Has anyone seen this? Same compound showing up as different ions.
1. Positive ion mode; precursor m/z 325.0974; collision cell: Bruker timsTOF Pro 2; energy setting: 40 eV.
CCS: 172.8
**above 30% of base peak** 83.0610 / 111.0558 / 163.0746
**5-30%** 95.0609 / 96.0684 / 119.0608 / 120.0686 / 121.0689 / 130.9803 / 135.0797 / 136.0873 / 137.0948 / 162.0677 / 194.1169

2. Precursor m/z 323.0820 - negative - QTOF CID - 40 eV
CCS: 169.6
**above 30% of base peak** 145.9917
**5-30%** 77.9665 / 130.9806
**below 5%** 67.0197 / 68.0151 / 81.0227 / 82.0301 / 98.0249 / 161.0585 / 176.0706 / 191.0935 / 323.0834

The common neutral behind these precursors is 324.0901 from 325.0974 as [M+H]+; 324.0893 from 323.0820 as [M-H]-.
1. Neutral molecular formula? C13H16N4O4S
2. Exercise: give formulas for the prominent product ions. from the [M+H]+ precursor, 120.0686 C7H8N2+; 119.0608 C7H7N2+; 111.0558 C5H7N2O+; 95.0609 C5H7N2+; 83.0610 C4H7N2+
3. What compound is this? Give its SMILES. N(C1CC(=O)N(C)C1c1ccnn1C)S(=O)(=O)c1ccco1
4. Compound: N-[(2R,3R)-1-methyl-2-(1-methyl-1H-pyrazol-5-yl)-5-oxopyrrolidin-3-yl]furan-2-sulfonamide
